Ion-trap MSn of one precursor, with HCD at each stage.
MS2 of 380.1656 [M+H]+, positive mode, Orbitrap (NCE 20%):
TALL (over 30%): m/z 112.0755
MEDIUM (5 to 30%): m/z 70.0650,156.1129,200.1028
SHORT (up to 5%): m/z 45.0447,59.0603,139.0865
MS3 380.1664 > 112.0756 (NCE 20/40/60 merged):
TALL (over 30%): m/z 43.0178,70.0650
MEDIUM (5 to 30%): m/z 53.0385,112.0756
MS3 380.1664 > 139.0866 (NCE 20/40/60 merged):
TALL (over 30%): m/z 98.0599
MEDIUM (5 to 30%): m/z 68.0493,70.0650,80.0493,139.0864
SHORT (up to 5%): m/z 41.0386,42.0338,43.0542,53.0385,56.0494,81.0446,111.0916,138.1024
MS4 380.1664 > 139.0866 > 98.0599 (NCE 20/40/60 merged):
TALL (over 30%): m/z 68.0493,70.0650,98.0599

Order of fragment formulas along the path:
C14H26N3O9+ -(C8H16N2O8)-> C6H10NO+
C14H26N3O9+ -(C7H15NO8)-> C7H11N2O+ -(C2H3N)-> C5H8NO+
1. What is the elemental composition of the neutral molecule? C14H25N3O9
2. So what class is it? Carbohydrates and carbohydrate conjugates
3. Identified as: Kasuminl
4. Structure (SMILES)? N(=C(N)C(=O)O)C1CC(N)C(OC2C(O)C(O)C(O)C(O)C2O)OC1C
